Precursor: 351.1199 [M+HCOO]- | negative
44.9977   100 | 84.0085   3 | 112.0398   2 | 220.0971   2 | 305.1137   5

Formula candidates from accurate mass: C11H14F4N6 (+0.3 ppm), C15H18N2O5 (+0.4 ppm), C13H20F2N2O2S (+1.1 ppm), C12H22ClF3O3 (+2.4 ppm); 23 CHNOPSFCl formulas within 5 ppm. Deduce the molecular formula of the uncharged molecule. C15H18N2O5. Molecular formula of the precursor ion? C16H19N2O7-. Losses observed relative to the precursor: CH2O2 (formic acid from the adduct) to 305.1137. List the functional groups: lactone, methoxy, urea, benzene ring, morpholine, pyrrolidine. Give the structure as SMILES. C12CC(CN1C(=O)NCc1ccc(OC)c(OC)c1)OC2=O. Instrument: Orbitrap ID-X. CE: NCE 15/20/60 merged.
